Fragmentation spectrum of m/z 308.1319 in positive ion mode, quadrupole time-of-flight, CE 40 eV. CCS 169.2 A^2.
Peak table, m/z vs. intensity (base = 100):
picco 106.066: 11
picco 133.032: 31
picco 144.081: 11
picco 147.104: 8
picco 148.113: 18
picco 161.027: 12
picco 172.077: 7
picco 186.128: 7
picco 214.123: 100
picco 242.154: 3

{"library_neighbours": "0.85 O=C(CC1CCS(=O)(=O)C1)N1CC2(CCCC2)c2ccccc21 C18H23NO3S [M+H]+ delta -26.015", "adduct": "[M+H]+", "candidate_formulas": "C16H21NO3S (+1.3 ppm), C10H22N5O2PS (+4.7 ppm), C9H15F6N5 (+4.7 ppm), C13H20ClF2N3O (-5.4 ppm), C8H17F4N5O3 (-6.9 ppm); 32 CHNOPSFCl formulas within 10 ppm", "formula": "C16H21NO3S", "smiles": "CC1Cc2ccccc2N(C(=O)CC2CCS(=O)(=O)C2)C1"}
